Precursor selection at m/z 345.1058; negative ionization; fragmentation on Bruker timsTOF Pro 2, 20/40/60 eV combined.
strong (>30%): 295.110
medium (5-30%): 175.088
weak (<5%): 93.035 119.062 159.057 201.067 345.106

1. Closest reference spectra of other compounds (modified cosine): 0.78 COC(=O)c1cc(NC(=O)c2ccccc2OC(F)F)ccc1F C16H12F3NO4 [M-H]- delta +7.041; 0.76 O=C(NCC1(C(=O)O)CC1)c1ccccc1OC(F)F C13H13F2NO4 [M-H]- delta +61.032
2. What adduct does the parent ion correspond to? [M-H]-
3. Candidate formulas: C18H16F2N2O3 (+0.5 ppm), C13H22N4O3S2 (-0.7 ppm), C15H21Cl2FN4 (+1.0 ppm), C21H18N2OS (-2.6 ppm); 89 CHNOPSFCl formulas within 10 ppm
4. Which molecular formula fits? C18H16F2N2O3
5. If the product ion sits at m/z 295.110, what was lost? CF2
6. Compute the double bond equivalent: 11
7. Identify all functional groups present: amide, lactam, benzene ring
8. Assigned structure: O=C1CCCc2cc(NC(=O)c3ccccc3OC(F)F)ccc2N1
9. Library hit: 2-(difluoromethoxy)-N-(2-oxo-2,3,4,5-tetrahydro-1H-1-benzazepin-7-yl)benzamide
